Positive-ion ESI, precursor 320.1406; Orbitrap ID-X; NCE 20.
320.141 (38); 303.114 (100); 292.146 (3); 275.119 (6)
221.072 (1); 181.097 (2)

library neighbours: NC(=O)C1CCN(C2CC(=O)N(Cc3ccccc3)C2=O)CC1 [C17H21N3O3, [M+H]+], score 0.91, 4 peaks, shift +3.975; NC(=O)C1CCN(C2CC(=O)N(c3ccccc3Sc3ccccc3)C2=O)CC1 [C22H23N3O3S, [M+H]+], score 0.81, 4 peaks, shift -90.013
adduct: [M+H]+
formula: C16H18FN3O3
groups: amide; imide; tertiary amine; benzene ring; piperidine; aryl fluoride
smiles: NC(=O)C1CCN(C2CC(=O)N(c3cccc(F)c3)C2=O)CC1
